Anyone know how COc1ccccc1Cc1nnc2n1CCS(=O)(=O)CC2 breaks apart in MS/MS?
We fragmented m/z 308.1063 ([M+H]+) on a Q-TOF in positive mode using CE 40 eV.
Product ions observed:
m/z 91.055 [18%] [C7H7+]; 108.056 [11%] [C5H6N3+]; 121.065 [13%] [C8H9O+]; 124.051 [8%]; 134.073 [5%] [C7H8N3+]; 136.087 [17%] [C7H10N3+]; 201.090 [13%]; 212.119 [100%] [C13H14N3+]; 214.098 [9%] [C12H12N3O+]; 216.114 [21%] [C12H14N3O+]; 224.119 [7%] [C14H14N3+]; 228.114 [43%] [C13H14N3O+]; 242.129 [29%] [C14H16N3O+]; 244.145 [11%] [C14H18N3O+]; 293.084 [10%] [C13H15N3O3S+]; 308.107 [42%] [C14H18N3O3S+].
